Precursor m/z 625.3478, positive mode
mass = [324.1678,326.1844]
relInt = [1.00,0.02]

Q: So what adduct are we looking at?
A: [2M+Na]+
Q: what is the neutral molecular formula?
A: C17H23N3O2
Q: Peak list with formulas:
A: 324.1678 C17H23N3NaO2+
Q: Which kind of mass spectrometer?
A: Bruker timsTOF Pro 2
Q: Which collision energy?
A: 20 eV
Q: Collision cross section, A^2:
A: 251.3
